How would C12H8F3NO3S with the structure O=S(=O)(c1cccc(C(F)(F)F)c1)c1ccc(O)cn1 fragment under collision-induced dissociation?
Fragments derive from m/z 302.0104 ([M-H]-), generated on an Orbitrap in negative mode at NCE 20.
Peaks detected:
302.009:100 (C12H7F3NO3S-)
238.047:20
210.053:7
94.029:4 (C5H4NO-)
218.041:3
